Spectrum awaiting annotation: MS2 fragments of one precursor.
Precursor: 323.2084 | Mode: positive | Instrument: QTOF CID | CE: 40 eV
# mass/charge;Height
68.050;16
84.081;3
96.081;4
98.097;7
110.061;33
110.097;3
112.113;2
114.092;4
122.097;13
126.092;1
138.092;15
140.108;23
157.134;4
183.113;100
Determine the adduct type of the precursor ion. [M+H]+. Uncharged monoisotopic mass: 322.2005. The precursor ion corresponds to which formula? C16H27N4O3+. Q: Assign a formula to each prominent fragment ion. 183.113 C9H15N2O2+; 140.108 C8H14NO+; 110.061 C6H8NO+. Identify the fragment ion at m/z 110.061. C6H8NO+. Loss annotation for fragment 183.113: C7H12N2O. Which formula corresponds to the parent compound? C16H26N4O3. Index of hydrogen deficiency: 6. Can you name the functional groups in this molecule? tertiary amine, urea, morpholine, pyrrolidine. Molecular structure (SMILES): Cc1noc(C)c1CN(C)C(=O)NCC1CN2CCCC2CO1.
